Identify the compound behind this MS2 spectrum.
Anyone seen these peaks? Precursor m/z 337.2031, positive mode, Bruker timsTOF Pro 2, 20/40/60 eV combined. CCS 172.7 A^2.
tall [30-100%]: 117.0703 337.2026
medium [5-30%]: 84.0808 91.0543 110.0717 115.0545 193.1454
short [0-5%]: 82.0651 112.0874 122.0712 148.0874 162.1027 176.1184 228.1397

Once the [M+H]+ adduct is accounted for, M = 337.2031 - 1.0073 = 336.1958 Da.
Accurate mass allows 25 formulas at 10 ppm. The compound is C20H24N4O (+2.4 ppm, 11 rings plus double bonds).
Interpretation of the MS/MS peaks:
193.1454 C10H17N4+, loss of C10H8O
176.1184 C10H14N3+, loss of C10H11NO
117.0703 C9H9+, loss of C11H16N4O
115.0545 C9H7+, loss of C11H18N4O
110.0717 C5H8N3+, loss of C15H17NO
91.0543 C7H7+, loss of C13H18N4O; benzyl/tropylium
84.0808 C5H10N+, loss of C15H15N3O; tetrahydropyridinium (piperidine type)
82.0651 C5H8N+, loss of C15H17N3O
With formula C20H24N4O, the structure that explains the spectrum is c1cc(NC2CCN(C(=O)C3CCc4ccccc43)CC2)nnc1C.
